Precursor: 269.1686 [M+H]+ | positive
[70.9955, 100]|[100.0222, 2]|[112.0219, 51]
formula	C14H24N2OS
smiles	s1cc(CN(CC(C)O)C2CCCCC2)nc1C
instrument	Bruker timsTOF Pro 2
collision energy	60 eV
ccs	162.9
